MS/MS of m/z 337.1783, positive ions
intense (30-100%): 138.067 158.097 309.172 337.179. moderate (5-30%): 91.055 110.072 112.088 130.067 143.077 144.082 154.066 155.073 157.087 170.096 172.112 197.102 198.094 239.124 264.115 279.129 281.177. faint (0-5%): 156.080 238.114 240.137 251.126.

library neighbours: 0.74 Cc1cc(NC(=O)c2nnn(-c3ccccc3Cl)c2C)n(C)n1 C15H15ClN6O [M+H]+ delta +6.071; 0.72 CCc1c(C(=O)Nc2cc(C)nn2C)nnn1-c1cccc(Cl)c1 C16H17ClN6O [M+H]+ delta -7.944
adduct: [M+H]+
candidate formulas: C12H25ClF4N4 (+1.9 ppm), C10H24F4N6S (-2.7 ppm), C12H22F2N6O3 (-3.3 ppm), C18H20N6O (+3.5 ppm), C20H26F2S (-3.9 ppm); 39 CHNOPSFCl formulas within 10 ppm
formula: C18H20N6O
rdbe: 12
smiles: Cc1ccc(-n2nnc(C(=O)Nc3cc(C)nn3C)c2C2CC2)cc1
instrument: Bruker timsTOF Pro 2
collision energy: stepped 20/40/60 eV
ccs: 190.1
